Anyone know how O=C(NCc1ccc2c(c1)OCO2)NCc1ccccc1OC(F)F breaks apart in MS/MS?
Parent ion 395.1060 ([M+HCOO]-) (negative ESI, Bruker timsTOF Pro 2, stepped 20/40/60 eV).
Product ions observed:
106.0411 ; intensité 60 = C7H6O- | 106.0431 ; intensité 33 | 122.0609 ; intensité 1000 = C7H8NO- | 148.0391 ; intensité 85 = C8H6NO2- | 160.0456 ; intensité 63 | 299.1038 ; intensité 202 = C16H15N2O4- | 349.1022 ; intensité 161 = C17H15F2N2O4- | 349.1150 ; intensité 30
